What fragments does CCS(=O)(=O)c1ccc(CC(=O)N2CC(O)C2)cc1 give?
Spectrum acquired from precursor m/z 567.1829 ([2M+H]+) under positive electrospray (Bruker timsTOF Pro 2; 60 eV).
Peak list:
74.061;11 | 100.040;6 | 107.050;14 | 139.022;4 | 183.048;12 | 192.103;15 | 256.064;3 | 284.096;100
